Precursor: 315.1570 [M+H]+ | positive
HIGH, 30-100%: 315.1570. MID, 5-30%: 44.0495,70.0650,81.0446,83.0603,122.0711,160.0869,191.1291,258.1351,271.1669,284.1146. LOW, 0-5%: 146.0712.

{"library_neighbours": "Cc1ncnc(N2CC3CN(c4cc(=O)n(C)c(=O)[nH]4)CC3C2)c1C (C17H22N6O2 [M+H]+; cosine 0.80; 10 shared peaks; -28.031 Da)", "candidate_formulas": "C15H18N6O2 (+1.9 ppm), C14H22F4O3 (-2.5 ppm), C13H23N4O3P (-3.4 ppm); 19 CHNOPSFCl formulas within 5 ppm", "formula": "C15H18N6O2", "fragments": "284.1146 C14H14N5O2+, 271.1669 C14H19N6+, 191.1291 C10H15N4+, 122.0711 C6H8N3+, 70.0650 C4H8N+", "diagnostic_ions": "70.0650 = pyrrolinium (proline/pyrrolidine immonium)", "smiles": "Cn1c(=O)cc(N2CC3CN(c4ccncn4)CC3C2)[nH]c1=O", "instrument": "Orbitrap ID-X, MSn scans merged into one pseudo-MS2", "collision_energy": "NCE 15/20/30/40/60 merged"}
